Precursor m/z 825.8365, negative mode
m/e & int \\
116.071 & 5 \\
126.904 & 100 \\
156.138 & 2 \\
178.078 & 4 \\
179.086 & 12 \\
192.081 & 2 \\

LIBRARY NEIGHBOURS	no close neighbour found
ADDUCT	[M+Cl]-
FORMULA	C18H24I3N3O8
FRAGMENTS	126.904 I-; 116.071 C5H10NO2-
INSTRUMENT	Orbitrap ID-X
COLLISION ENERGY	NCE 60%
